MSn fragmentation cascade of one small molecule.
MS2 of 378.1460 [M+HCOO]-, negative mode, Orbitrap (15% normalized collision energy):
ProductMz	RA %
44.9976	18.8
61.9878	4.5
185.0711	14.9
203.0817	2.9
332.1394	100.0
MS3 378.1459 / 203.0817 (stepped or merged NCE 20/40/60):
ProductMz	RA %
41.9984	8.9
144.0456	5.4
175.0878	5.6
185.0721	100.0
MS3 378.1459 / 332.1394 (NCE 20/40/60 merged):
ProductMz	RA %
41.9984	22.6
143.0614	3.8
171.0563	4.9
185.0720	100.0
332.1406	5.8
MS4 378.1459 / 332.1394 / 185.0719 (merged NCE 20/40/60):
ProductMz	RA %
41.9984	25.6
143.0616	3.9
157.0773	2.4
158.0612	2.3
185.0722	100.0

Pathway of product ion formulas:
C21H20N3O4-, minus CH2O2 gives C20H18N3O2-, minus C9H9NO gives C11H9N2O-
Q: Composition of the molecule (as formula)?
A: C20H19N3O2
Q: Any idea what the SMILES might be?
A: CC(NC(=O)Cn1cnc(-c2ccccc2)cc1=O)c1ccccc1
